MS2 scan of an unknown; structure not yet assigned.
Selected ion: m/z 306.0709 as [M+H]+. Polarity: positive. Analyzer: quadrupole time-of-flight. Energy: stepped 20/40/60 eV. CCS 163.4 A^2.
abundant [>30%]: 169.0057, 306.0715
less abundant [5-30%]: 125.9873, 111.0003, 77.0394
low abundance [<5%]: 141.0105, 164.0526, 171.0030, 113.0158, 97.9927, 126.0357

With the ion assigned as [M+H]+, the free molecule has mass 306.0709 - 1.0073 = 305.0636.
Filtering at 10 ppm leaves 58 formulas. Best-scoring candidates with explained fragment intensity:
C14H12FN3O2S +0.6 ppm, 100%
C13H14ClF2NO3 +2.0 ppm, 100%
C11H10F3N3O4 +4.2 ppm, 100%
C9H15N5O3S2 +6.5 ppm, 100%
Coverage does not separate C13H14ClF2NO3 from C11H10F3N3O4; the formula is C13H14ClF2NO3 (+2.0 ppm, RDBE 6).
Diagnostic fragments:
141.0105 C7H6ClO+, loss of C6H9F2NO2
125.9873 C6H3ClO+, loss of C7H12F2NO2
77.0394 C3H6FO+, loss of C10H9ClFNO2
Cleavage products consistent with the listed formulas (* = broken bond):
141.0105 *c1ccc(OC)cc1Cl
125.9873 *Oc1ccc(*)c(Cl)c1
Identification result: 1-(2-chloro-4-methoxybenzoyl)-3-(difluoromethyl)pyrrolidin-3-ol (C13H14ClF2NO3) with SMILES COc1ccc(C(=O)N2CCC(O)(C(F)F)C2)c(Cl)c1.
